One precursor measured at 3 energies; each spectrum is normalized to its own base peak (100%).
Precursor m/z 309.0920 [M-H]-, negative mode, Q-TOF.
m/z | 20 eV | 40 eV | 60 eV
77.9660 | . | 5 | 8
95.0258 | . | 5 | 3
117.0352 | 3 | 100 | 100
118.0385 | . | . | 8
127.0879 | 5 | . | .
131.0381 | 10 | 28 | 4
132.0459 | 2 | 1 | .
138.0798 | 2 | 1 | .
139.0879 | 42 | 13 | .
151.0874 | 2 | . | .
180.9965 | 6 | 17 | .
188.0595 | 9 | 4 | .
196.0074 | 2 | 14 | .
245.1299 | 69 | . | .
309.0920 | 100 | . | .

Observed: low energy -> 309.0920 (C14H17N2O4S-) base peak; high energy -> 117.0352 (C8H5O-) base peak.
fragments: 196.0074 C8H6NO3S-; 180.9965 C8H5O3S-; 117.0352 C8H5O-
formula: C14H18N2O4S
smiles: O=S(=O)(NC(C(N)=O)C(C)CC)c1cc2ccccc2o1
